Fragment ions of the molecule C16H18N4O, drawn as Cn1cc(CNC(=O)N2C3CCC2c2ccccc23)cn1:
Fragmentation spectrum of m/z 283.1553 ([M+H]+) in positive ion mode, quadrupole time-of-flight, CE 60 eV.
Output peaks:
95.0604,1.00; 128.0623,0.42; 129.0698,0.28; 138.0667,0.25; 127.0544,0.17; 118.0656,0.12; 83.0601,0.12; 117.0570,0.05
